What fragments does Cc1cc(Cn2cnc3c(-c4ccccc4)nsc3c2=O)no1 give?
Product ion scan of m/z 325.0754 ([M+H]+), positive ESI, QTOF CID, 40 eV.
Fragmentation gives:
n	peak_mz	intensity	Ion
1	96.045	100	C5H6NO+
2	187.033	68
3	203.028	22
4	213.014	52	C11H5N2OS+
5	214.044	45	C11H8N3S+
6	230.039	89	C11H8N3OS+
7	243.047	54
8	325.076	25	C16H13N4O2S+
